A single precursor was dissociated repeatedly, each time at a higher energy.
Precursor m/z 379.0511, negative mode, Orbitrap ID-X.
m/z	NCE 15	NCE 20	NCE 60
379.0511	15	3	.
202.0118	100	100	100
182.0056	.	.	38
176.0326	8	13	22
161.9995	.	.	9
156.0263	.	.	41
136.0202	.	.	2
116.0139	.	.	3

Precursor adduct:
[M-H]-
Key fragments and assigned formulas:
202.0118 C8H3F3NO2-, 182.0056 C8H2F2NO2-, 176.0326 C7H5F3NO-, 156.0263 C7H4F2NO-
Formula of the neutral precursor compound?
C15H10F6N2O3
Give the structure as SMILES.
O=C(Nc1cc(C(F)(F)F)ccc1O)Nc1cc(C(F)(F)F)ccc1O
